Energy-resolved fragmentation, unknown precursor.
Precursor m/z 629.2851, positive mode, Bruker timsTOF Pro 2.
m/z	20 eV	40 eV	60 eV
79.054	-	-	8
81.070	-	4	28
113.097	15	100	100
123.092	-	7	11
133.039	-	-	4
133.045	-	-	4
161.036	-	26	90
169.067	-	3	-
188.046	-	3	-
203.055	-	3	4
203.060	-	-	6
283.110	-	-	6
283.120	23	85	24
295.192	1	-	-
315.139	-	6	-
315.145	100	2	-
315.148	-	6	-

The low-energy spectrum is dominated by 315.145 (C16H19N4O3+), the high-energy spectrum by 113.097 (C7H13O+).
1. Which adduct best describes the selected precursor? [2M+H]+
2. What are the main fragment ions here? 315.145 C16H19N4O3+, 283.120 C15H15N4O2+, 123.092 C7H11N2+, 113.097 C7H13O+, 81.070 C6H9+
3. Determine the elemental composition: C16H18N4O3
4. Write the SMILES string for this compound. COC1(c2noc(-c3cccc4[nH]c(=O)[nH]c34)n2)CCCCC1
